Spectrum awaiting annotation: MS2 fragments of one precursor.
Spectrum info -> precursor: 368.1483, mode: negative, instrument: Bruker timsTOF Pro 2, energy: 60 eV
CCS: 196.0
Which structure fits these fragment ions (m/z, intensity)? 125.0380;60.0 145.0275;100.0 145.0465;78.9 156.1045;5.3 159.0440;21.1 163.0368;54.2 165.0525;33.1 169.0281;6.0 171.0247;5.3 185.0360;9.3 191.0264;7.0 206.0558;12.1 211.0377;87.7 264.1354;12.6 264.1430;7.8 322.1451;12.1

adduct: [M-H]-
neutral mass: 369.1552
formula: C19H22F3NO3
groups: carboxylic acid, amide, benzene ring, piperidine, trifluoromethyl
smiles: O=C(O)CCC1CCCN(C(=O)C2CC2c2ccc(C(F)(F)F)cc2)C1
